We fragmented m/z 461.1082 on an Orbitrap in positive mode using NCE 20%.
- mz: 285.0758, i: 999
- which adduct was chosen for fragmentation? [M+H]+
- Formulas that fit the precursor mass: C22H20O11 (+0.8 ppm), C16H18F6N4O3S (+1.2 ppm), C12H17F4N8O5P (+3.0 ppm), C20H25FO7S2 (-3.6 ppm), C23H21FO7S (+3.7 ppm); 202 CHNOPSFCl formulas within 5 ppm
- Molecular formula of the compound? C22H20O11
- What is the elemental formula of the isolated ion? C22H21O11+
- Number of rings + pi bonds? 13
- What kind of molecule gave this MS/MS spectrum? Flavonoids / Flavonoid glycosides
- Assigned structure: COc1c(OC2OC(C(=O)O)C(O)C(O)C2O)cc(O)c2c(=O)cc(-c3ccccc3)oc12
- Proposed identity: Wogonoside
- Family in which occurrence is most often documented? Lamiaceae
